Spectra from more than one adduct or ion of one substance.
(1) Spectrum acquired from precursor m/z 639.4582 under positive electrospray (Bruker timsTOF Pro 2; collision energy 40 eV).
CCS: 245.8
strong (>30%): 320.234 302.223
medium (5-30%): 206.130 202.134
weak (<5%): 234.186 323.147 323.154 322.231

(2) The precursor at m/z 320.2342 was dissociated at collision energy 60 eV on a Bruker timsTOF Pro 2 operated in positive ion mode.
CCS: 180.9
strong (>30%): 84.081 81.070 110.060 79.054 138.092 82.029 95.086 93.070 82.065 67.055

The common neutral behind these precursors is 319.2255 from 639.4582 as [2M+H]+; 319.2269 from 320.2342 as [M+H]+.
Formula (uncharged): C18H29N3O2
Fragmentation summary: from the [2M+H]+ precursor, 320.234 C18H30N3O2+, 302.223 C18H28N3O+, 234.186 C15H24NO+, 206.130 C11H16N3O+, 202.134 C12H16N3+
Can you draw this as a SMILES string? C(CC(=O)N1CCCCC1CC1(O)CCCCC1)n1ccnc1
